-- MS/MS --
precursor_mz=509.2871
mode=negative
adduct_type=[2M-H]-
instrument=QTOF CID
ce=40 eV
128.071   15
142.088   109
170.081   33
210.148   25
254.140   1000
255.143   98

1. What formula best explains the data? C13H21NO4
2. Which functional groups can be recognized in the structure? carboxylic acid, amide, alcohol, piperidine
3. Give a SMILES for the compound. C1CC(CC(=O)O)CCN1C(=O)C1(O)CCCC1
